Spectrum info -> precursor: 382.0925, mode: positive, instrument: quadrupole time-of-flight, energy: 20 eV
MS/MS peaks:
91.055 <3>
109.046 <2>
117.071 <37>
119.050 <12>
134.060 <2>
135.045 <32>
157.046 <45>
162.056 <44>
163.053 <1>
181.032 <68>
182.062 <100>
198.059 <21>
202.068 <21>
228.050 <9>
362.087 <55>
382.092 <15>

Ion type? [M+H]+
Write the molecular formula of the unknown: C18H17F2NO4S
Substructure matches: amide, sulfone, benzene ring
Any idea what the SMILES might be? O=C(Cc1ccccc1OC(F)F)NC1CS(=O)(=O)Cc2ccccc21
